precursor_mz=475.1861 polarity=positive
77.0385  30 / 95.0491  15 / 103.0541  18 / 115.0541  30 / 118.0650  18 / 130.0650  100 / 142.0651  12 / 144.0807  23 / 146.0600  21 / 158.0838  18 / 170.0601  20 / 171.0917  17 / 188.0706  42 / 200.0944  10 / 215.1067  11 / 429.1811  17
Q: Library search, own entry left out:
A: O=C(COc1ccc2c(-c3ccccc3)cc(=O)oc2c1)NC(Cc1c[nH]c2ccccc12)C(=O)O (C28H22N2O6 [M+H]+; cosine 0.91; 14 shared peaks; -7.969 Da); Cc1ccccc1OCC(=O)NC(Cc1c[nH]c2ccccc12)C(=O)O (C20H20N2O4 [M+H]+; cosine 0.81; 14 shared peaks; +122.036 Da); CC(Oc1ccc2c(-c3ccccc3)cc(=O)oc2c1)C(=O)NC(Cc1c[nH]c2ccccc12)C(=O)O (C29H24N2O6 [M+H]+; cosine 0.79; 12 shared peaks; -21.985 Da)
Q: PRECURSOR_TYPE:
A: [M+H]+
Q: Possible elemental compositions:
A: C27H26N2O6 (-0.6 ppm), C20H31F4O6P (-1.3 ppm), C22H26F4N2O5 (+2.2 ppm), C22H30Cl2F2N4O (+5.0 ppm); 140 CHNOPSFCl formulas within 5 ppm
Q: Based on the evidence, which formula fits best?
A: C27H26N2O6
Q: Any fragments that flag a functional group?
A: 130.0650 = indolylmethyl (quinolinium), 77.0385 = phenyl
Q: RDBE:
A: 16
Q: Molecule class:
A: Organic acids and derivatives > Carboxylic acids and derivatives
Q: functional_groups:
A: carboxylic acid; amide; benzene ring; indole
Q: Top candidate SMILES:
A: c12ccccc1[nH]cc2CC(NC(=O)COc1ccc2c3c(c(=O)oc2c1C)CCCC3)C(=O)O
Q: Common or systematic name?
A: EiM07-17243
Q: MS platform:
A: Orbitrap ID-X, MSn scans merged into one pseudo-MS2
Q: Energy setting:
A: stepped or merged NCE 20/30/40/60
